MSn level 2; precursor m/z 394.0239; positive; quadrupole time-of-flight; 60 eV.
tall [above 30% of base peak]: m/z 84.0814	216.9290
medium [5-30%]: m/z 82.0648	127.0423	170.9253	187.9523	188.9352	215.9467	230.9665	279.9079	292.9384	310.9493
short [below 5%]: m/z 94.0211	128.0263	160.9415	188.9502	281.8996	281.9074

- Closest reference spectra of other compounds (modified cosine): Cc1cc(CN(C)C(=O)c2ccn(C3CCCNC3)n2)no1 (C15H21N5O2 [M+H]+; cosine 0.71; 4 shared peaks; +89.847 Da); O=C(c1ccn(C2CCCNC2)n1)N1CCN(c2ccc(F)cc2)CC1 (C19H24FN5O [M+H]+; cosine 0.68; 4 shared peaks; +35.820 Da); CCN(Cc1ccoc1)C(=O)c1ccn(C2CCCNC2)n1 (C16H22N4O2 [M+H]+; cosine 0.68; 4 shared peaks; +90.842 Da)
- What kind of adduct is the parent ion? [M+H]+
- Formula: C13H17BrFN3O3S
- Proposed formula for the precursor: C13H18BrFN3O3S+
- Main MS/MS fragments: 310.9493 C8H9BrFN2O3S+, 279.9079 C7H4BrFNO3S+, 170.9253 C6HBrF+, 84.0814 C5H10N+, 82.0648 C5H8N+
- Hallmark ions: 84.0814 = tetrahydropyridinium (piperidine type)
- Molecular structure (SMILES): CN(C(=O)c1cc(F)cc(S(N)(=O)=O)c1Br)C1CCNCC1
